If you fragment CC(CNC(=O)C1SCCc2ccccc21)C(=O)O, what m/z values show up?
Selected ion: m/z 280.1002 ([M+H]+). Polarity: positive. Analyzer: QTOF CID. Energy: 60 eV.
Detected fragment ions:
149.043 246 C9H9S+
134.019 113 C8H6S+
116.063 310 C9H8+
115.055 999 C9H7+
91.055 45 C7H7+
Collision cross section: 158.9
